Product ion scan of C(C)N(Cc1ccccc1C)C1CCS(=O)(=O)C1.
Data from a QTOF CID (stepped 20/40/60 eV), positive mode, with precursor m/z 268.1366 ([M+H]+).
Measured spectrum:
> 30 %: 105.071 [C8H9+]. 5–30 %: 103.055 [C8H7+]	79.055 [C6H7+]	77.040 [C6H5+]. ≤ 5 %: 268.137 [C14H22NO2S+].
Collision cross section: 158.3
